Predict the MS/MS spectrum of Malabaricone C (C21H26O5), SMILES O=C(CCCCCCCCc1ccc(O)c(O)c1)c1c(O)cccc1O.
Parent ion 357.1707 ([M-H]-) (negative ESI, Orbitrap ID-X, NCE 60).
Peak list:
s (>30%): 109.0291 [C6H5O2-], 247.1340 [C15H19O3-]. m (5-30%): 122.0370 [C7H6O2-], 65.0391 [C5H5-]. w (<5%): 108.0213 [C6H4O2-], 245.1548, 67.0184 [C4H3O-], 135.0084 [C7H3O3-], 219.1390 [C14H19O2-], 91.0185 [C6H3O-].
